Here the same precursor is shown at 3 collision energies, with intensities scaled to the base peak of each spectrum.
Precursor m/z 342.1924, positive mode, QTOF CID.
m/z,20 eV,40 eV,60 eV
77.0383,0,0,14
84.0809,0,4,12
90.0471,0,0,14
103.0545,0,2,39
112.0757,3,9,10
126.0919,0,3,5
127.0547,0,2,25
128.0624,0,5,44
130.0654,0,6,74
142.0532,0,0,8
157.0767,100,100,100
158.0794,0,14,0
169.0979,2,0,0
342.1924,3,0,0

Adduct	[M+H]+
Formula	C18H23N5O2
Smiles	CNC(=O)C1CCN(C(=O)NCc2ccc(-n3cccn3)cc2)CC1
